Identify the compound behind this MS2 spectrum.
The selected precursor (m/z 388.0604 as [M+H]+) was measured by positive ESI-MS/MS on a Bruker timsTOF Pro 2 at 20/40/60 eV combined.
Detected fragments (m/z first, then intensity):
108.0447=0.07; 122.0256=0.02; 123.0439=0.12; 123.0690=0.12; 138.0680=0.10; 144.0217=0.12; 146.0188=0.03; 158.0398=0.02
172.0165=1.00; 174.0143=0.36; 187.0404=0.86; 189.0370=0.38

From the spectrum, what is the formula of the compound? C16H18ClNO6S
Candidate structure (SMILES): COc1ccc(OC)c(S(=O)(=O)Nc2cc(OC)c(Cl)cc2OC)c1
